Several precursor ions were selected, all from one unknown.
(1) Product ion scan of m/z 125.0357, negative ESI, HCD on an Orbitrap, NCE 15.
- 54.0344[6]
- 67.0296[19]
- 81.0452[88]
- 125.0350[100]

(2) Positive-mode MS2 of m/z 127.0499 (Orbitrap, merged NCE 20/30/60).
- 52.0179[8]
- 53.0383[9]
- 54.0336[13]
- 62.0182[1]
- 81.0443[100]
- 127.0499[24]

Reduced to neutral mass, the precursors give 126.0430 from 125.0357 as [M-H]-, 126.0426 from 127.0499 as [M+H]+.
formula: C5H6N2O2
fragments: from the [M+H]+ precursor, 81.0443 C4H5N2+; 52.0179 C3H2N+
smiles: O=C(O)Cn1cccn1
name: 2-(1H-Pyrazol-1-Yl)Acetic Acid
